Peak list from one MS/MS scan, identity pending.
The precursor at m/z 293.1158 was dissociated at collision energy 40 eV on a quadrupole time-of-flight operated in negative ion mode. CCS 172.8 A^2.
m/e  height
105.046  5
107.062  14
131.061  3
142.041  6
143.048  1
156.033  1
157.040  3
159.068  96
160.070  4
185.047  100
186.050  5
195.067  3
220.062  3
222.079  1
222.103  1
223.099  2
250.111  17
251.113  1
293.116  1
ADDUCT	[M-H]-
NEUTRAL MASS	294.1229
PRECURSOR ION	C15H13N6O-
FRAGMENTS	185.047 C9H5N4O-, 159.068 C8H7N4-, 142.041 C8H4N3-, 107.062 C6H7N2-, 105.046 C6H5N2-
FORMULA	C15H14N6O
RDBE	12
GROUPS	amide, benzene ring, pyrazole
SMILES	O=C(Nc1cccc(-c2nnc[nH]2)c1)c1n[nH]c2c1CCC2
